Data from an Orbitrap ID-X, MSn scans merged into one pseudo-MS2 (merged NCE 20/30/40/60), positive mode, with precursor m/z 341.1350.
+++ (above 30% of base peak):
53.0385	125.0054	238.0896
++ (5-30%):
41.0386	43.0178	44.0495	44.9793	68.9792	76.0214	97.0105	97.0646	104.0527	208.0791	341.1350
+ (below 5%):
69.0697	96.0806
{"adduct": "[M+H]+", "formula": "C16H24N2O2S2", "fragments": "238.0896 C12H16NO2S+; 125.0054 C6H5OS+; 104.0527 C4H10NS+; 97.0646 C6H9O+; 97.0105 C5H5S+; 53.0385 C4H5+; 44.9793 CHS+; 44.0495 C2H6N+", "smiles": "C1CC(CNC(=O)c2cc(C)cs2)(N2CCSCC2)CCO1"}
